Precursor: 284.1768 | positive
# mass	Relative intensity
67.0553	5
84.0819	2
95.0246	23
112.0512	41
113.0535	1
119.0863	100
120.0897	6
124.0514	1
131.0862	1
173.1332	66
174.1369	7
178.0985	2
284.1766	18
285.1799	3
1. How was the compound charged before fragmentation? [M+H]+
2. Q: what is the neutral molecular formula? C17H21N3O
3. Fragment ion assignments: 173.1332 C13H17+, 119.0863 C9H11+, 112.0512 C4H6N3O+, 95.0246 C4H3N2O+, 67.0553 C5H7+
4. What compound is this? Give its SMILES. Cc1ccc(C2(CNC(=O)c3cc[nH]n3)CCC2)cc1C
5. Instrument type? Bruker timsTOF Pro 2
6. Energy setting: 20 eV
7. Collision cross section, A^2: 169.4
